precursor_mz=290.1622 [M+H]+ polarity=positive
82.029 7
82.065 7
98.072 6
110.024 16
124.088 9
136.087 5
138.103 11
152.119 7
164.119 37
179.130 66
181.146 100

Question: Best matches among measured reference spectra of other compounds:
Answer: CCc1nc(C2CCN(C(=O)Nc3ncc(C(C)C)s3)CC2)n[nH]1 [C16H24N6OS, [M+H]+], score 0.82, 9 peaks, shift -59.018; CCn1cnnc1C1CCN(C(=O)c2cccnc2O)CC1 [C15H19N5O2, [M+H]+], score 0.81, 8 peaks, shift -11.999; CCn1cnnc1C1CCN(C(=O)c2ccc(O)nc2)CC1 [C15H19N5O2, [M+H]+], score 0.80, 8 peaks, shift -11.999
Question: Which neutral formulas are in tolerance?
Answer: C14H19N5O2 (+3.6 ppm), C11H23N5O2S (-8.0 ppm), C13H23NO6 (+8.3 ppm); 14 CHNOPSFCl formulas within 10 ppm
Question: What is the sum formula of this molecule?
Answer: C14H19N5O2
Question: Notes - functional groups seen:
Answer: amide, piperidine
Question: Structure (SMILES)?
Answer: CCc1nc(C2CCN(C(=O)Cc3ccon3)CC2)n[nH]1
Question: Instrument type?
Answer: Bruker timsTOF Pro 2
Question: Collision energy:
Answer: 40 eV
Question: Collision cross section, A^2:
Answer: 161.4
